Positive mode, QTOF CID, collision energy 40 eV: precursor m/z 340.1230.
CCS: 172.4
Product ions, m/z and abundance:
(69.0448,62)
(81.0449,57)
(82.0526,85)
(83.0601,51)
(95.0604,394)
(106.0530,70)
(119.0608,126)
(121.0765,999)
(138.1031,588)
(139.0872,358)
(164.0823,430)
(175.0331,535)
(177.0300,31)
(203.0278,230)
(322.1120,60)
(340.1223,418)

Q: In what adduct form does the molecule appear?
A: [M+H]+
Q: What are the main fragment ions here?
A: 175.0331 C9H7N2S+, 164.0823 C8H10N3O+, 138.1031 C7H12N3+, 121.0765 C7H9N2+, 95.0604 C5H7N2+
Q: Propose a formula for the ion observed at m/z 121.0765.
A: C7H9N2+
Q: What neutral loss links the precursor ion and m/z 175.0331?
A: C8H11N3O
Q: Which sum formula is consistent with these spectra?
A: C17H17N5OS
Q: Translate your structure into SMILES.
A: O=C(Cc1csc(-c2cccnc2)n1)NC1CCc2nccn2C1
